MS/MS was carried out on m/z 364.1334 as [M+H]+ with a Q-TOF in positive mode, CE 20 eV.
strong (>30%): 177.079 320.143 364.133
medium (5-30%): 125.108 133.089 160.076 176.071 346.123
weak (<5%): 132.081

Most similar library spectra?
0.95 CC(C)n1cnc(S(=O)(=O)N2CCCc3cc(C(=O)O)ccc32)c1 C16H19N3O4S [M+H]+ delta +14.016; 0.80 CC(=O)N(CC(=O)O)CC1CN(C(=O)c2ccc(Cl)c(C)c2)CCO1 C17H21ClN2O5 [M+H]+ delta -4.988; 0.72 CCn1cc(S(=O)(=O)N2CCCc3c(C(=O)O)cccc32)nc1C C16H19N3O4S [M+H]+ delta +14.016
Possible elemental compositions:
C17H21N3O4S (+2.3 ppm), C21H13N7 (+7.9 ppm), C20H15F2N5 (-9.4 ppm), C14H29Cl2FNO2P (-9.8 ppm); 94 CHNOPSFCl formulas within 10 ppm
Best-fit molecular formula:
C17H21N3O4S
Assigned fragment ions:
320.143 C16H22N3O2S+, 177.079 C10H11NO2+, 160.076 C10H10NO+
Key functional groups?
carboxylic acid; aniline nitrogen; sulfonamide; benzene ring; imidazole
Inferred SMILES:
CC(C)Cn1cnc(S(=O)(=O)N2CCCc3cc(C(=O)O)ccc32)c1
What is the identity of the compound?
1-{[1-(2-methylpropyl)-1H-imidazol-4-yl]sulfonyl}-1,2,3,4-tetrahydroquinoline-6-carboxylic acid
